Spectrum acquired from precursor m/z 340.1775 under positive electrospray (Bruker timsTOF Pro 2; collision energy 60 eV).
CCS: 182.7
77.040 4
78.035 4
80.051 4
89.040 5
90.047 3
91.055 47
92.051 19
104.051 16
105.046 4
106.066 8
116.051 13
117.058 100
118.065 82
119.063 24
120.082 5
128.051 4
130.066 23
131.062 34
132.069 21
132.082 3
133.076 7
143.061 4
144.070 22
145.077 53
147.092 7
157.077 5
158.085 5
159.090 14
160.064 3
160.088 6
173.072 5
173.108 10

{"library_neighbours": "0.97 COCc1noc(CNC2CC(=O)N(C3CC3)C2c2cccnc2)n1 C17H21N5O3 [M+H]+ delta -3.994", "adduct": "[M+H]+", "neutral_mass": "339.1695", "formula": "C18H21N5O2", "precursor_ion": "C18H22N5O2+", "groups": "lactam; secondary amine; pyridine", "smiles": "C1(N2C(=O)CC(NCc3nc(C4CC4)no3)C2c2cccnc2)CC1", "name": "(4R,5S)-1-cyclopropyl-4-{[(3-cyclopropyl-1,2,4-oxadiazol-5-yl)methyl]amino}-5-(pyridin-3-yl)pyrrolidin-2-one"}
